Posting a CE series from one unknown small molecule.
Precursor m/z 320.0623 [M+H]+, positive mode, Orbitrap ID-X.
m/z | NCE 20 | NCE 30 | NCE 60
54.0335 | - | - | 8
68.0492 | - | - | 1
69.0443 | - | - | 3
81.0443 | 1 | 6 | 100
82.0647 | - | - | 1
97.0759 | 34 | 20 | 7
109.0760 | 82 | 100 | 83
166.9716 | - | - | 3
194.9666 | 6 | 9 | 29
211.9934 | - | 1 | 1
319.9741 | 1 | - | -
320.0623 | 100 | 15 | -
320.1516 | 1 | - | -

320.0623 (C15H15ClN3OS+) is most intense at low collision energy but is overtaken by 81.0443 (C4H5N2+) at high collision energy.
FRAGMENTS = 194.9666 C9H4ClOS+; 109.0760 C6H9N2+; 97.0759 C5H9N2+; 81.0443 C4H5N2+
FORMULA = C15H14ClN3OS
SMILES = CCn1cc(CNC(=O)c2sc3ccccc3c2Cl)cn1
